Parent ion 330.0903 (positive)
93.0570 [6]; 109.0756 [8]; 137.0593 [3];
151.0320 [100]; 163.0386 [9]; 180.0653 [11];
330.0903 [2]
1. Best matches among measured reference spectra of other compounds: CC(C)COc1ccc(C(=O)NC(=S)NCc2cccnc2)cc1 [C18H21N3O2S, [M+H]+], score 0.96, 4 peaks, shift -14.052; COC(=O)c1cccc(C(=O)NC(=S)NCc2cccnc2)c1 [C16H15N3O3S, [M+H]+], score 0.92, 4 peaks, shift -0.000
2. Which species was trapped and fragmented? [M+H]+
3. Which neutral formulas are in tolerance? C13H19ClF3NOS (+0.7 ppm), C8H16F5N3O3S (-0.7 ppm), C16H15N3O3S (-1.2 ppm), C18H16ClNO3 (+3.5 ppm); 38 CHNOPSFCl formulas within 5 ppm
4. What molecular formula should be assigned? C16H15N3O3S
5. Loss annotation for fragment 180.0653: C7H6N2S
6. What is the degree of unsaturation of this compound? 11
7. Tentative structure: O=C(NC(=S)NCc1cccnc1)c1ccc2c(c1)OCCO2
8. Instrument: Orbitrap ID-X
9. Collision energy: NCE 30%
